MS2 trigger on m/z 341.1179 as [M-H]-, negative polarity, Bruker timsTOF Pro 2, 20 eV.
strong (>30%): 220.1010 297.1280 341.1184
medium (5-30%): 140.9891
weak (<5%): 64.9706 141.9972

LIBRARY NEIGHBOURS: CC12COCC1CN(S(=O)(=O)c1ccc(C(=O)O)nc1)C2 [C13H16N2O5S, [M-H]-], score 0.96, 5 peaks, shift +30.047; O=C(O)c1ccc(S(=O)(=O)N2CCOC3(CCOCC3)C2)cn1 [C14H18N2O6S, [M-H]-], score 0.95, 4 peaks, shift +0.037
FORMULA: C15H22N2O5S
SMILES: CCCC1(COC)CCCN1S(=O)(=O)c1ccc(C(=O)O)nc1
